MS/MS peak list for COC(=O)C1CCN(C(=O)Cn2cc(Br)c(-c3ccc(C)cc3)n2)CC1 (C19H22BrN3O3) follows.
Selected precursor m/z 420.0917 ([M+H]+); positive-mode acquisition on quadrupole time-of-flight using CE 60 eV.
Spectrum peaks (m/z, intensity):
82.0653	81	C5H8N+
91.0548	43	C7H7+
113.0606	33	C6H9O2+
143.0735	100
155.0613	44	C10H7N2+
169.0766	43	C11H9N2+
170.0842	66	C11H10N2+
Collision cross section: 193.4
